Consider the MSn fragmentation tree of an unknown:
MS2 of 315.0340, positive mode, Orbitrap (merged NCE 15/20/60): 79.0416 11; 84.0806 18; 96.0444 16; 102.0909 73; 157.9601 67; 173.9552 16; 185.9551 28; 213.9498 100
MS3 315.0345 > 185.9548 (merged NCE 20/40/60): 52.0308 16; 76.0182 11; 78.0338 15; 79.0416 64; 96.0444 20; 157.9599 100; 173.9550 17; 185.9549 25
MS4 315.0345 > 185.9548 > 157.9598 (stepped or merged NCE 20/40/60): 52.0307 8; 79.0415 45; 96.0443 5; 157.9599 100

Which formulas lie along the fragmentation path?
C12H16BrN2O3+ -(C6H11NO2)-> C6H5BrNO+ -(CO)-> C5H5BrN+
{"adduct": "[M+H]+", "formula": "C12H15BrN2O3", "smiles": "C1N(C(=O)Cn2cc(Br)ccc2=O)CC1(O)CC"}
